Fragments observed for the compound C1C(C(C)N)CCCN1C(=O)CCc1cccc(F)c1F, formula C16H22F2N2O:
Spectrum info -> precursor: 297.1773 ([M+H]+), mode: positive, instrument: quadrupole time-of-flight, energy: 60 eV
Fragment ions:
70.066,5 C4H8N+
74.016,3
75.023,7 C6H3+
82.066,9 C5H8N+
83.074,11 C5H9N+
84.081,23 C5H10N+
91.055,20 C7H7+
95.030,5
95.086,4 C7H11+
101.039,80
112.113,50 C7H14N+
115.036,15 C6H5F2+
119.030,3
121.046,40
127.036,42 C7H5F2+
129.046,8
139.036,9 C8H5F2+
141.052,100 C8H7F2+
